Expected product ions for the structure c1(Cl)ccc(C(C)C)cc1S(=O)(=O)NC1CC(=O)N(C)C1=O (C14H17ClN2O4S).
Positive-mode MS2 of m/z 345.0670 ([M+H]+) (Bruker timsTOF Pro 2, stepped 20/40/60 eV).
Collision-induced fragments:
high (>30%) at m/z 91.0549 115.0550 117.0708 125.0162 181.0541 201.0145 217.0091.
